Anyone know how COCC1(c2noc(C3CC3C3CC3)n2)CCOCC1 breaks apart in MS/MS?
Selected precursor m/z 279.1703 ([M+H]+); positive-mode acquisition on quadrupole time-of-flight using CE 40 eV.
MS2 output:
- abundant: 81.070 [C6H9+] 79.054 [C6H7+] 171.113 [C8H15N2O2+] 126.079 [C6H10N2O+] 122.060 94.065
- less abundant: 77.039 [C6H5+] 139.087 [C7H11N2O+] 154.087 127.077 [C7H11O2+] 121.077 [C7H9N2+] 109.076 [C6H9N2+]
Ion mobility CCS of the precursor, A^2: 167.6
